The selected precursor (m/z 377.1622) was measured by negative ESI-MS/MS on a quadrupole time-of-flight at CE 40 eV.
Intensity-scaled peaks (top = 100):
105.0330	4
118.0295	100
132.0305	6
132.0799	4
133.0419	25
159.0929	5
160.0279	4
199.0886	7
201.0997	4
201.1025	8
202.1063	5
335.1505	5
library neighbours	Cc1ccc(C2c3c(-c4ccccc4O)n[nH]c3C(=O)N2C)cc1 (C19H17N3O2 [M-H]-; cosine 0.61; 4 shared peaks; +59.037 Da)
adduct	[M-H]-
candidate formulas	C21H22N4O3 (+0.8 ppm), C14H30F3N2O2PS (-6.1 ppm), C12H25F3N4O6 (-8.3 ppm), C19H32Cl2O3 (-8.9 ppm); 86 CHNOPSFCl formulas within 10 ppm
formula	C21H22N4O3
neutral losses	C2H2O (ketene) to 335.1505
smiles	COc1ccccc1-c1nnc(CN2CCc3c(cccc3NC(C)=O)C2)o1
name	N-(2-{[5-(2-methoxyphenyl)-1,3,4-oxadiazol-2-yl]methyl}-1,2,3,4-tetrahydroisoquinolin-5-yl)acetamide
